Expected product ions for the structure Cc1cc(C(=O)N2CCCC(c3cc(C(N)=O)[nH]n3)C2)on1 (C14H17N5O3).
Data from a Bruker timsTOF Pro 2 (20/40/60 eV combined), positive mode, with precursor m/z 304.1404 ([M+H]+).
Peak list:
≤ 5 %: 79.054 / 91.055 / 103.055 / 120.082 / 148.076 / 176.079 / 178.099 / 246.088
5–30 %: 77.039 / 82.029 / 110.024 / 161.072 / 204.078 / 304.142
> 30 %: 287.115
